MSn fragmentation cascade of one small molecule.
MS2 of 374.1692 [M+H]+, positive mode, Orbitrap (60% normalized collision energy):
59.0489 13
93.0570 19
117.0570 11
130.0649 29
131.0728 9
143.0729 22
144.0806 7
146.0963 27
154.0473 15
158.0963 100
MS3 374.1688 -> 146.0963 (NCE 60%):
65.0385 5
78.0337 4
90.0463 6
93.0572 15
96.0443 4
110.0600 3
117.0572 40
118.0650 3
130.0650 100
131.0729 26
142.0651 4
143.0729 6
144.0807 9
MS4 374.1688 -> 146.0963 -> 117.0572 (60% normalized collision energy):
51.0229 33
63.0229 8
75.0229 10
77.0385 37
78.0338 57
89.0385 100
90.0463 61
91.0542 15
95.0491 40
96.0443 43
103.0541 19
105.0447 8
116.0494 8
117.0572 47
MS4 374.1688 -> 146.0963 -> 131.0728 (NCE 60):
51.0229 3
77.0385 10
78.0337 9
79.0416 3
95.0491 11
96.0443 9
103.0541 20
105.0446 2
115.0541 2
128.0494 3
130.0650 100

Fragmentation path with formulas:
C17H23F3N3O3+ -(C7H11F3N2O3)-> C10H12N+ -(C2H5)-> C8H7N+
C17H23F3N3O3+ -(C7H11F3N2O3)-> C10H12N+ -(CH3)-> C9H9N+
Give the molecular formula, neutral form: C17H22F3N3O3
What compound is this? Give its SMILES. c1cccc(CC2(O)CCN(C(=O)C(C)(C)NC(=O)C(F)(F)F)CC2)n1
